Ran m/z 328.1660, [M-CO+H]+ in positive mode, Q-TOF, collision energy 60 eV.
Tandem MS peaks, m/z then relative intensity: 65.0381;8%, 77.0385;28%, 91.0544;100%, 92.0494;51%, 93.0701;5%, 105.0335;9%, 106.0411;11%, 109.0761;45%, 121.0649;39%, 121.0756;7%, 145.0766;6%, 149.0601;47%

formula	C19H21N3O4
groups	amide; methoxy; benzene ring; alkyne
smiles	C#CC(NC(=O)Cc1nnc(-c2ccccc2OC)o1)C1CCOCC1
